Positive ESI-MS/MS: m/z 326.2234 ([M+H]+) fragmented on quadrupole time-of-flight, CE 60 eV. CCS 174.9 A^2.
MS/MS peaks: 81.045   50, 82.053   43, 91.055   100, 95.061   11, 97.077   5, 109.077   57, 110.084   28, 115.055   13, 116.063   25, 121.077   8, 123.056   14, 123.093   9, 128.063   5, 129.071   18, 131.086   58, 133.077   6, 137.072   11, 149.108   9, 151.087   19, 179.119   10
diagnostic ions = 91.055 = benzyl/tropylium
formula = C20H27N3O
rdbe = 9
smiles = C1CCOC(c2nccn2CC)C1NC1CCc2ccccc2C1
name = (2S,3S)-2-(1-ethyl-1H-imidazol-2-yl)-N-(1,2,3,4-tetrahydronaphthalen-2-yl)oxan-3-amine
